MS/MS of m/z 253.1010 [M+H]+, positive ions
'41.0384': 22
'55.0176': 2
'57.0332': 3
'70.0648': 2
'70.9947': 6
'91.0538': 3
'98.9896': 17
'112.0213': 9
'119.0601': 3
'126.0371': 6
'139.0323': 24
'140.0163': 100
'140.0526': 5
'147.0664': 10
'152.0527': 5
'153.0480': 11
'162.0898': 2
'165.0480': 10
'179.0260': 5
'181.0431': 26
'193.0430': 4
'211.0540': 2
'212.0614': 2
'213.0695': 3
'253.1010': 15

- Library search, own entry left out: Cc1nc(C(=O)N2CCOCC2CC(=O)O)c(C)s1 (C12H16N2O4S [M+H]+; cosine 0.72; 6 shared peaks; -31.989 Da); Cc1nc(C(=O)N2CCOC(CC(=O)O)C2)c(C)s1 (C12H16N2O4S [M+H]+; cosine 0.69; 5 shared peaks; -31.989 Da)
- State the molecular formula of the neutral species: C12H16N2O2S
- Fragment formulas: 193.0430 C9H9N2OS+, 181.0431 C8H9N2OS+, 165.0480 C8H9N2S+, 153.0480 C7H9N2S+, 140.0163 C6H6NOS+, 139.0323 C6H7N2S+, 112.0213 C5H6NS+, 41.0384 C3H5+
- How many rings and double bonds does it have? 6
- SMILES: Cc1snc(C)c1C(=O)N(C1CC1)C1COC1
- Instrument: Orbitrap ID-X
- Collision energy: NCE 45
